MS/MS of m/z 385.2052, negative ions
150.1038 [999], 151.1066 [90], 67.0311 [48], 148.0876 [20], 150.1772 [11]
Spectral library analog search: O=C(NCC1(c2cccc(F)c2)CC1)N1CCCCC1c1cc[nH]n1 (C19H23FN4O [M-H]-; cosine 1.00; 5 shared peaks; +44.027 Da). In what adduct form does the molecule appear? [M-H]-. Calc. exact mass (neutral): 386.2118. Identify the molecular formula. C21H27FN4O2. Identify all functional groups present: urea, benzene ring, piperidine, pyrazole, aryl fluoride. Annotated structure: O=C(NCC1(c2ccc(F)cc2)CCOCC1)N1CCCCC1c1cc[nH]n1. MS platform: Bruker timsTOF Pro 2. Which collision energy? 40 eV. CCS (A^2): 187.9.
